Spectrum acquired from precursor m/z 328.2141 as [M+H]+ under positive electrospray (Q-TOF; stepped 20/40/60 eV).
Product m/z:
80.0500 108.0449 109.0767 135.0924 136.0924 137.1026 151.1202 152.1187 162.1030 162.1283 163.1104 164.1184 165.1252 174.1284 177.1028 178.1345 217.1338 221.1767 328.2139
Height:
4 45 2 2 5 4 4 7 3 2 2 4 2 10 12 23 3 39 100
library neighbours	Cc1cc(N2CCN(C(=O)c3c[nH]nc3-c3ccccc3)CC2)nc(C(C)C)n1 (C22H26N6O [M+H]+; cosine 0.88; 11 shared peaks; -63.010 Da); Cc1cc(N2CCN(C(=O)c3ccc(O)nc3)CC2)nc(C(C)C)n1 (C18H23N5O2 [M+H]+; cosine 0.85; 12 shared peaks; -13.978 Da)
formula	C18H25N5O
fragments	221.1767 C12H21N4+, 178.1345 C10H16N3+, 177.1028 C10H13N2O+, 164.1184 C9H14N3+, 152.1187 C8H14N3+, 108.0449 C6H6NO+, 80.0500 C5H6N+
smiles	c1(C(C)C)nc(C)cc(N2CCN(C(=O)c3c[nH]cc3C)CC2)n1
name	4-methyl-6-[4-(4-methyl-1H-pyrrole-3-carbonyl)piperazin-1-yl]-2-(propan-2-yl)pyrimidine
